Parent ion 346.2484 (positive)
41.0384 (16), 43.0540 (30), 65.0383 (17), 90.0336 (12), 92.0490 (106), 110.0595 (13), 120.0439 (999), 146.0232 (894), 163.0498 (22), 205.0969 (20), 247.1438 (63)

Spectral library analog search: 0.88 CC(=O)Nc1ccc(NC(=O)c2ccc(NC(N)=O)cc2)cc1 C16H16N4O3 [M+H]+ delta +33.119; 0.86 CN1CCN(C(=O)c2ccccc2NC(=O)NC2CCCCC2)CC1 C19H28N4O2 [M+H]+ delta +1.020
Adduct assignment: [M+H]+
Formula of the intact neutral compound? C20H31N3O2
Major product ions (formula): 247.1438 C14H19N2O2+, 146.0232 C8H4NO2+, 120.0439 C7H6NO+, 92.0490 C6H6N+
Enter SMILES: C(CC)N(CCC)C(=O)c1ccc(NC(=O)NC2CCCCC2)cc1
Which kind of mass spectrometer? Orbitrap ID-X
Which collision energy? NCE 60
